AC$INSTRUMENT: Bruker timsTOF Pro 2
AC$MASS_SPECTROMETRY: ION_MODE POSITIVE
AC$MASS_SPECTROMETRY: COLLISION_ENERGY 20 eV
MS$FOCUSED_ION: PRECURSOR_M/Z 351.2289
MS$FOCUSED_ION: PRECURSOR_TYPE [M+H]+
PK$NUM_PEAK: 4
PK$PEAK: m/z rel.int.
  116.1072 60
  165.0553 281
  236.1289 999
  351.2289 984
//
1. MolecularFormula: C19H30N2O4
2. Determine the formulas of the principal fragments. 236.1289 C13H18NO3+; 165.0553 C9H9O3+; 116.1072 C6H14NO+
3. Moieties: amide; methoxy; tertiary amine; benzene ring; morpholine
4. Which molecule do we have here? N-[2-(2,6-dimethylmorpholin-4-yl)-2-methylpropyl]-3,4-dimethoxybenzamide
5. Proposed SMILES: COc1ccc(C(=O)NCC(C)(C)N2CC(C)OC(C)C2)cc1OC
